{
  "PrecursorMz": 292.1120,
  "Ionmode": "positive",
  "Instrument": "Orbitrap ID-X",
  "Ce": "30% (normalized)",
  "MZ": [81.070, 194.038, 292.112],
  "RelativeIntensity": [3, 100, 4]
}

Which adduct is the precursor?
[M+H]+
Provide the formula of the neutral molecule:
C14H17N3O2S
Assigned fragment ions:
194.038 C8H8N3OS+
Structural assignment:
CSc1ncc2ccc(=O)n(C3CCCC3(C)O)c2n1
